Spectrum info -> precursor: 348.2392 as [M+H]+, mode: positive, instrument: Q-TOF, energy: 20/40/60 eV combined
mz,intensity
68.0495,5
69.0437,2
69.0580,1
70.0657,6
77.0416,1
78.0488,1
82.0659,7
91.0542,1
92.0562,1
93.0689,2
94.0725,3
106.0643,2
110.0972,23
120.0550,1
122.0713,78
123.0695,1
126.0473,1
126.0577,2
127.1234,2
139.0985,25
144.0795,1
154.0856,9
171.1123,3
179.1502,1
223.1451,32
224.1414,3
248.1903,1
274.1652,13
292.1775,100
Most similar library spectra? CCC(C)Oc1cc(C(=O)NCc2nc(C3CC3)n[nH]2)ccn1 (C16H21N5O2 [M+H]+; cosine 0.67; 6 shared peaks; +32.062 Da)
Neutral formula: C18H29N5O2
The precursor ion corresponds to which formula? C18H30N5O2+
In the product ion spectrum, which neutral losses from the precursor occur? C4H8 (butene) to 292.1775
Diagnostic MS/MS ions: 70.0657 = pyrrolinium (proline/pyrrolidine immonium)
Proposed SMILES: c12ncnn1CCCC2NC1CC2CCC(C1)N2C(=O)OC(C)(C)C
Proper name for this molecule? tert-butyl 3-({5H,6H,7H,8H-[1,2,4]triazolo[1,5-a]pyridin-8-yl}amino)-8-azabicyclo[3.2.1]octane-8-carboxylate
